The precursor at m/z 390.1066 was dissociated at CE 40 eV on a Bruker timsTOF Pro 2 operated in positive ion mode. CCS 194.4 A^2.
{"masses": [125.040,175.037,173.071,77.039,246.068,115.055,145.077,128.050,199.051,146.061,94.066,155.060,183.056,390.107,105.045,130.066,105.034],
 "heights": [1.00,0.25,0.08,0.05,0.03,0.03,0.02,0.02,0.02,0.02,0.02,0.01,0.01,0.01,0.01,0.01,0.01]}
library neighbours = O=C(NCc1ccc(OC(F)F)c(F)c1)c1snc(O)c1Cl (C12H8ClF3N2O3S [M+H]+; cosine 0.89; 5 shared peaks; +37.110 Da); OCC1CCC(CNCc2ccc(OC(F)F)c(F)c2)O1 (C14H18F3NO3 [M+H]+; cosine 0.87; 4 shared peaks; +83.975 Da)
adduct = [M+H]+
formula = C19H14F3N3O3
groups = amide, benzene ring, aryl fluoride
smiles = c1ccccc1-n1nc(C(=O)NCc2ccc(OC(F)F)c(F)c2)ccc1=O
name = N-{[4-(difluoromethoxy)-3-fluorophenyl]methyl}-6-oxo-1-phenyl-1,6-dihydropyridazine-3-carboxamide
